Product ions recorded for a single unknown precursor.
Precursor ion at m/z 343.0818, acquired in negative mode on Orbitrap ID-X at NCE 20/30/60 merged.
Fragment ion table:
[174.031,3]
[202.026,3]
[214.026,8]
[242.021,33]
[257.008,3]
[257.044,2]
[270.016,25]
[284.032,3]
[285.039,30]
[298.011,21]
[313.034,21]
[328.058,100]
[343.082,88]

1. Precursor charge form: [M-H]-
2. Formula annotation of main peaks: 328.058 C17H12O7-, 313.034 C16H9O7-, 285.039 C15H9O6-
3. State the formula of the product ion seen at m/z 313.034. C16H9O7-
4. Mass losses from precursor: CH3 (a methyl radical) to 328.058
5. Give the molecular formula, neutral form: C18H16O7
6. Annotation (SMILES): COc1cc2c(c(O)c1OC)C(=O)c1c(cc(C)c(O)c1OC)C2=O
7. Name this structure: Obtusin
